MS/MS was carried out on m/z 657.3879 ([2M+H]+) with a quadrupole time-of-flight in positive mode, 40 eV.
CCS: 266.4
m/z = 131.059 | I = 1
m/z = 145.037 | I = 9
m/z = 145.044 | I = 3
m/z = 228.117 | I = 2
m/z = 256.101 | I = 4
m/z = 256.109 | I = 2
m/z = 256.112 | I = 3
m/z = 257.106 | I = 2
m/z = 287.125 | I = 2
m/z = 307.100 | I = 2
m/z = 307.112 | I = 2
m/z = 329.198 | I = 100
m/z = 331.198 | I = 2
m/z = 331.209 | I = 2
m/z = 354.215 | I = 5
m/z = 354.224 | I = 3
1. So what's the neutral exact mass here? 328.1899
2. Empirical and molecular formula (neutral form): C18H24N4O2
3. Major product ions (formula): 329.198 C18H25N4O2+
4. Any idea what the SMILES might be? CC(C)N(C)C(=O)C1CCN(C(=O)c2cccc3[nH]ncc23)CC1
